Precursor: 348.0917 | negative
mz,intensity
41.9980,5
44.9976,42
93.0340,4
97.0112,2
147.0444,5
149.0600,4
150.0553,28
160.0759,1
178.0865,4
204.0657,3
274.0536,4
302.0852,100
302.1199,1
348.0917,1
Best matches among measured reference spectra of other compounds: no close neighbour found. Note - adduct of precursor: [M+HCOO]-. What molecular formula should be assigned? C16H17NO3S. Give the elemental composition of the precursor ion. C17H18NO5S-. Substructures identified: amide; alcohol; benzene ring; thiophene. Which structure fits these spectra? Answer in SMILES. O=C(Cc1cccs1)NCC1(O)CCOc2ccccc21. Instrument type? Orbitrap ID-X. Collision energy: merged NCE 15/20/60.
